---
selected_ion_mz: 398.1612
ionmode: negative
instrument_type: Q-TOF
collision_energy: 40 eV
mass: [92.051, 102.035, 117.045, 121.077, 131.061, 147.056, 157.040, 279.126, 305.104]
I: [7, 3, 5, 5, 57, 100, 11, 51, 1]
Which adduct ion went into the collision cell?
[M-H]-
Assigned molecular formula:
C23H21N5O2
Which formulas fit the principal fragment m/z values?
279.126 C16H15N4O-; 157.040 C9H5N2O-; 147.056 C8H7N2O-; 131.061 C8H7N2-; 92.051 C6H6N-
Top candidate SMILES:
Cc1ccc(NC(=O)Nc2ccccc2)cc1NC(=O)Cn1cc2ccccc2n1
